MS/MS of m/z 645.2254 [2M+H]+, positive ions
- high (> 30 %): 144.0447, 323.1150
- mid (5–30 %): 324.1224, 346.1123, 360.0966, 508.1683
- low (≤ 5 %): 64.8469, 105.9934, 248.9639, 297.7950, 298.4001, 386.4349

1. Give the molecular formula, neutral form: C14H18N4O3S
2. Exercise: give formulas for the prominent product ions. 144.0447 C9H6NO+
3. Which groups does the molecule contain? amide, sulfonamide, benzene ring, indole, piperazine
4. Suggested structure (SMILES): CNS(=O)(=O)N1CCN(C(=O)c2cccc3cc[nH]c23)CC1
5. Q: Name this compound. 4-(1H-indole-7-carbonyl)-N-methylpiperazine-1-sulfonamide
6. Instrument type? Bruker timsTOF Pro 2
7. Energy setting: stepped 20/40/60 eV
8. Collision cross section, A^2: 229.2
